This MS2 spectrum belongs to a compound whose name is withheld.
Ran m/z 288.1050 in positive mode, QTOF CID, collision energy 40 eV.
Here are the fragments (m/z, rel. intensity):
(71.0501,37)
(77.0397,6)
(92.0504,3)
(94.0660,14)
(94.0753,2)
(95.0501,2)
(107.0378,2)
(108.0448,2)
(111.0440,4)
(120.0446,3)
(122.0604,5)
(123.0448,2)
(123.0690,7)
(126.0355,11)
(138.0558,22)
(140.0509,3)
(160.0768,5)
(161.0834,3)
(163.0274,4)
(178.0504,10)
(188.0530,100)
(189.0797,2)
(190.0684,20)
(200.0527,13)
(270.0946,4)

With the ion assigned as [M+H]+, the free molecule has mass 288.1050 - 1.0073 = 287.0977.
Note: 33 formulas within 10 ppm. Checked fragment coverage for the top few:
C16H17NO2S -1.0 ppm, 95%
C13H15F2NO4 +2.8 ppm, 99%
C9H14FN7OS +4.4 ppm, 99%
C7H16F2N5O3P +6.4 ppm, 91%
Coverage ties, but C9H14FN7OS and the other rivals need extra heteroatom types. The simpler C13H15F2NO4 is right (+2.8 ppm; RDBE 6).
Main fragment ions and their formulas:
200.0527 C9H8F2NO2+, loss of C4H8O2
190.0684 C8H10F2NO2+, loss of C5H6O2
188.0530 C8H8F2NO2+, loss of C5H8O2
178.0504 C9H8NO3+, loss of C4H8F2O
71.0501 C4H7O+, loss of C9H9F2NO3
Rough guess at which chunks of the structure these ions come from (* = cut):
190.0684 *Nc1ccc(OC)c(OC(F)F)c1
188.0530 *Nc1ccc(OC)c(OC(F)F)c1
71.0501 *C1CCCO1
Spectrum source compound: COc1ccc(NC(=O)C2CCCO2)cc1OC(F)F, C13H15F2NO4.
